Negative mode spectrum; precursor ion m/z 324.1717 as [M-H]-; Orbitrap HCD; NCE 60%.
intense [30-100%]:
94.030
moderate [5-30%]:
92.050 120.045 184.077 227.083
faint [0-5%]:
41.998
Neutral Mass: 325.1790
Precursor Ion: C19H22N3O2-
Fragments: 227.083 C13H11N2O2-, 120.045 C7H6NO-, 94.030 C5H4NO-, 92.050 C6H6N-, 41.998 CNO-
Diagnostic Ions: 41.998 = cyanate
Formula: C19H23N3O2
Rdbe: 10
Groups: amide, tertiary amine, benzene ring, pyridine, pyrrolidine
Name: N-BENZYL-6-OXO-1-[2-(PYRROLIDIN-1-YL)ETHYL]-1,6-DIHYDROPYRIDINE-3-CARBOXAMIDE
Smiles: O=C(NCc1ccccc1)c1ccc(=O)n(CCN2CCCC2)c1
